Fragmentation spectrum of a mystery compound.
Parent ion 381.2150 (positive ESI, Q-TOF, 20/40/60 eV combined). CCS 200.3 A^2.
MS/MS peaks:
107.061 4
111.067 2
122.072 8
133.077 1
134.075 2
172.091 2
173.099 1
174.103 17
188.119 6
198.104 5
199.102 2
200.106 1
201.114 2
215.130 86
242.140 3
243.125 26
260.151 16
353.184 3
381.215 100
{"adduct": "[M+H]+", "neutral_mass": "380.2073", "precursor_ion": "C19H25N8O+", "fragments": "260.151 C13H18N5O+, 243.125 C13H15N4O+, 215.130 C12H15N4+, 174.103 C10H12N3+, 122.072 C6H8N3+", "formula": "C19H24N8O", "rdbe": "12", "groups": "amide; pyrazole; pyrimidine", "smiles": "n1c(C)c(CC(=O)NC2(c3nnc[nH]3)CCC2)c(C)n1-c1nc(C)cc(C)n1"}
